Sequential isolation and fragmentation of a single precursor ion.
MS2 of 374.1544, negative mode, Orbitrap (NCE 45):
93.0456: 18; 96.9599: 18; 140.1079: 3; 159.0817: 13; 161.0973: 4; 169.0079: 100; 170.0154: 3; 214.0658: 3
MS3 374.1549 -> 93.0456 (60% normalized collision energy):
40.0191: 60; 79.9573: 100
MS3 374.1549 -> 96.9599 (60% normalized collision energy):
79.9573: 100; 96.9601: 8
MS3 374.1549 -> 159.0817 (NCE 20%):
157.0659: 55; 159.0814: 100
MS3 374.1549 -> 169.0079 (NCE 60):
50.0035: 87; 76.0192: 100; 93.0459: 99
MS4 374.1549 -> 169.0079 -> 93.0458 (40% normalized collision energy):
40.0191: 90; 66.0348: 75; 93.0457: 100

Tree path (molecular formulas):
C19H24N3O3S- -(C14H19NO3S)-> C5H5N2-
C19H24N3O3S- -(C8H13N3O2S)-> C11H11O-
C19H24N3O3S- -(C13H19NO)-> C6H5N2O2S- -(CO2S)-> C5H5N2-
{"adduct": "[M-H]-", "formula": "C19H25N3O3S", "name": "N,N-dimethyl-6-{[(4-phenyloxan-4-yl)methyl]amino}pyridine-3-sulfonamide", "smiles": "CN(C)S(=O)(=O)c1ccc(NCC2(c3ccccc3)CCOCC2)nc1"}
